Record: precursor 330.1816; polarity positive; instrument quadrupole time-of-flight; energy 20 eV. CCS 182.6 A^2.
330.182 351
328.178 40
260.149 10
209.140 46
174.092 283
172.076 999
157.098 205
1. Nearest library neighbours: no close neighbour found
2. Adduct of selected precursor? [M+H]+
3. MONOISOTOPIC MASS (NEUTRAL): 329.1739
4. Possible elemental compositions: C18H23N3O3 (+1.2 ppm), C16H25F2N3S (+1.8 ppm), C15H27ClF3NO (+3.0 ppm), C10H27N5O5S (+3.1 ppm), C14H19N9O (+9.3 ppm); 36 CHNOPSFCl formulas within 10 ppm
5. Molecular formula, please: C18H23N3O3
6. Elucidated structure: COCC(=O)N1CCN(Cc2ccc(O)c3nc(C)ccc23)CC1
